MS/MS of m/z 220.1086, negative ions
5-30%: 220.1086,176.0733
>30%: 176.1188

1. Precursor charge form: [M-H]-
2. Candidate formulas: C6H16ClN7 (+1.4 ppm), C11H15N3O2 (-2.5 ppm)
3. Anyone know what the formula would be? C11H15N3O2
4. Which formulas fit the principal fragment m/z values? 176.1188 C10H14N3-
5. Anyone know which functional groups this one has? carboxylic acid; tertiary amine; pyridine; piperazine
6. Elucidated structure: CN1CCN(c2cc(C(=O)O)ccn2)CC1
7. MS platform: Orbitrap ID-X
8. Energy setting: NCE 30%
